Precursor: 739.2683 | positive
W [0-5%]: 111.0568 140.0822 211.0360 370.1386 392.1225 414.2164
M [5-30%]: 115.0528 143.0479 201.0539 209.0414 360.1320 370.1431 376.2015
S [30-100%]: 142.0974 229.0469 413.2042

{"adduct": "[2M+H]+", "neutral_mass": "369.1300", "formula": "C17H18F3N3O3", "fragments": "142.0974 C6H12N3O+; 140.0822 C6H10N3O+; 115.0528 C9H7+", "smiles": "c1cc(OC(F)(F)F)ccc1C1CC1C(=O)N1CCN2C(=O)NCC2C1", "instrument": "Bruker timsTOF Pro 2", "collision_energy": "60 eV", "ccs": "266.6"}
